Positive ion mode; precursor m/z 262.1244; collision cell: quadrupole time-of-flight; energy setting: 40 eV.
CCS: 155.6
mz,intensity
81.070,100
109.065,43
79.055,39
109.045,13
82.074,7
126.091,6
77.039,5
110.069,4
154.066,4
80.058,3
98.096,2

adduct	[M+H-CH3OH]+
formula	C16H20FNO3
smiles	COC(=O)C1CCCCC1NC(=O)Cc1ccccc1F
name	methyl 2-[2-(2-fluorophenyl)acetamido]cyclohexane-1-carboxylate
